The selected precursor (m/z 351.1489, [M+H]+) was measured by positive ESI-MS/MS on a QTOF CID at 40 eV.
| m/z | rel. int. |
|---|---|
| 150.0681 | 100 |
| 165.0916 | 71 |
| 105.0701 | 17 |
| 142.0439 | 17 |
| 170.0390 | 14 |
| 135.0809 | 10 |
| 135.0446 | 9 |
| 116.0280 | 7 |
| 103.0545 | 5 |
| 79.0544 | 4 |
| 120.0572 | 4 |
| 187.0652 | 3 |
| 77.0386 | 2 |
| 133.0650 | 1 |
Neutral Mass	350.1413
Precursor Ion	C16H23N4O3S+
Fragments	170.0390 C6H8N3OS+, 165.0916 C10H13O2+, 142.0439 C5H8N3S+, 135.0809 C9H11O+, 135.0446 C8H7O2+, 116.0280 C3H6N3S+, 105.0701 C8H9+, 103.0545 C8H7+
Diagnostic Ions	77.0386 = phenyl
Formula	C16H22N4O3S
Rdbe	8
Groups	amide; methoxy; thioether; benzene ring
Smiles	COc1ccc(OC)cc1C(C)NC(=O)C(C)Sc1nncn1C
